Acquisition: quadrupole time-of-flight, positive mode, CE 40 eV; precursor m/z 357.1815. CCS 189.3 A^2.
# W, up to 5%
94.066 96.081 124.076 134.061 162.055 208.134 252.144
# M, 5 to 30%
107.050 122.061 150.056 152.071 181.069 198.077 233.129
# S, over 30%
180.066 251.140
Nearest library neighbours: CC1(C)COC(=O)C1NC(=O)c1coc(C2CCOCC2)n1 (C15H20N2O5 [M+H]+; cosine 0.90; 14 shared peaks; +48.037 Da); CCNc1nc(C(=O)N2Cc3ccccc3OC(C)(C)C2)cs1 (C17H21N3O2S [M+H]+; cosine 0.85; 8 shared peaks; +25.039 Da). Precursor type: [M+H]+. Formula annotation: C20H24N2O4. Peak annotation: 251.140 C13H19N2O3+; 233.129 C13H17N2O2+; 180.066 C9H10NO3+; 162.055 C9H8NO2+; 152.071 C8H10NO2+; 150.056 C8H8NO2+; 122.061 C7H8NO+; 107.050 C7H7O+. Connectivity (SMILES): C1(c2nc(C(=O)N3Cc4ccccc4OC(C)(C)C3)co2)CCOCC1.
